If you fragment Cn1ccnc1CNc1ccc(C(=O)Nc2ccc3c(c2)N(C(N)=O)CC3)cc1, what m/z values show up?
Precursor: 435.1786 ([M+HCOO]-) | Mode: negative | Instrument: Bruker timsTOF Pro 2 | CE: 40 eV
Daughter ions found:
346.168 (100), 264.115 (51), 251.106 (46), 294.112 (14), 250.098 (11), 237.102 (4), 389.170 (4), 224.094 (3)
